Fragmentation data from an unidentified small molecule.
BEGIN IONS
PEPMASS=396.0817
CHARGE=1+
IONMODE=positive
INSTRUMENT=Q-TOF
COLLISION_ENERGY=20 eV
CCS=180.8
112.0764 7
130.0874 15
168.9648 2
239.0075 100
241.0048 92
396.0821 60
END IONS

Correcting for [M+H]+, the parent compound comes out at 396.0817 - 1.0073 = 395.0744 Da.
Elemental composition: C18H22BrNO4, +3.0 ppm, RDBE 8.
Here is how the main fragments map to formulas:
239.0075 C11H12BrO+, loss of C7H11NO3
130.0874 C6H12NO2+, loss of C12H11BrO2
112.0764 C6H10NO+, loss of C12H13BrO3
Matched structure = 1-[4-(4-bromophenyl)oxane-4-carbonyl]piperidine-4-carboxylic acid, C18H22BrNO4, c1(Br)ccc(C2(C(=O)N3CCC(C(=O)O)CC3)CCOCC2)cc1
